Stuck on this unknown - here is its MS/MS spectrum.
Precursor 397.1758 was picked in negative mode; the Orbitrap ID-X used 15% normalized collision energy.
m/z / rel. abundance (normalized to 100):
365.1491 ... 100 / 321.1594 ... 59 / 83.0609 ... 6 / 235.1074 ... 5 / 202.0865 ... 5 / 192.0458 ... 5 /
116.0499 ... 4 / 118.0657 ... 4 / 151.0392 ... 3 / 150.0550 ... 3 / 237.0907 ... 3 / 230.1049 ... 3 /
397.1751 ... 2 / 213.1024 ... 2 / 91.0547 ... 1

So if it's [M-H]-, the molecule itself is 397.1758 + 1.0073 = 398.1831 Da.
Neutral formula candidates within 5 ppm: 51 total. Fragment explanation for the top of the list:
C16H27N6O4P -0.2 ppm, 96%
C17H27ClN6O3 -0.6 ppm, 98%
C22H26N2O5 -2.8 ppm, 98%
Parsimony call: C22H26N2O5 (-2.8 ppm, RDBE 11) beats C17H27ClN6O3, which covers the fragments equally but needs more heteroatom kinds.
Annotated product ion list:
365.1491 C21H21N2O4-, loss of methanol (CH4O)
321.1594 C20H21N2O2-, loss of C2H4O3
235.1074 C12H15N2O3-, loss of C10H10O2
202.0865 C12H12NO2-, loss of C10H13NO3
118.0657 C8H8N-, loss of C14H17NO5
116.0499 C8H6N-, loss of C14H19NO5
83.0609 C4H7N2-, loss of C18H18O5
Answer: C22H26N2O5, COC(=O)C(Cc1ccccc1)NC(=O)CCCNC(=O)c1cccc(OC)c1
